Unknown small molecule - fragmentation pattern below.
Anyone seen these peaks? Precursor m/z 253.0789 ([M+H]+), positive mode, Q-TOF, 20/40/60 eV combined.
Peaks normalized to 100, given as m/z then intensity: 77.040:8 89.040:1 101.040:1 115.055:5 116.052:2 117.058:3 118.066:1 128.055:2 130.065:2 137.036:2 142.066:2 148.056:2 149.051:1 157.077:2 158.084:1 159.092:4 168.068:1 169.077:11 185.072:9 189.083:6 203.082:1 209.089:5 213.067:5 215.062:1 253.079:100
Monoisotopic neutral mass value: 252.0710
What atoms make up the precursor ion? C12H11F2N2O2+
Main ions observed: 213.067 C12H9N2O2+; 209.089 C11H11F2N2+; 159.092 C10H11N2+
What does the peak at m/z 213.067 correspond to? C12H9N2O2+
Losses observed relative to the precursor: CO2 (carbon dioxide) to 209.089
Neutral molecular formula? C12H10F2N2O2
DBE: 8
Substructures: carboxylic acid; benzene ring; pyrazole
Give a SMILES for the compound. Cc1nn(-c2ccccc2)c(C(F)F)c1C(=O)O
